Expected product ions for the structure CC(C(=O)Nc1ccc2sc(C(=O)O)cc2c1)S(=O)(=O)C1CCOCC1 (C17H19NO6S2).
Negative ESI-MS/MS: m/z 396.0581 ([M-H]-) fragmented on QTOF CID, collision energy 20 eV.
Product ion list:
93.002 12 C2H5O2S-
174.002 73 C9H4NOS-
177.059 15 C7H13O3S-
192.012 2 C9H6NO2S-
217.992 29 C10H4NO3S-
352.069 10 C16H18NO4S2-
396.059 100 C17H18NO6S2-
